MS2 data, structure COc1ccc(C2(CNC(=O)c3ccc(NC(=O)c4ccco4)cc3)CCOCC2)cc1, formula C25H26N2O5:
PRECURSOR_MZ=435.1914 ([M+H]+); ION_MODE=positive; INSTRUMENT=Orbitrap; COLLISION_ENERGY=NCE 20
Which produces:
187.1119[2]  214.0500[100]  231.0767[7]  435.1917[2]
